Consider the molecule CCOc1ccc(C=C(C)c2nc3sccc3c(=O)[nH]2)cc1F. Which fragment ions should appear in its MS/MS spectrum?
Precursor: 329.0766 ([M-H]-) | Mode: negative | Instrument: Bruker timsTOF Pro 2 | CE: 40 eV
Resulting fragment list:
strong (>30%): 299.030 [C15H8FN2O2S-]
medium (5-30%): 174.036 251.028 [C14H7N2OS-] 279.024 [C15H7N2O2S-] 285.014 [C14H6FN2O2S-]
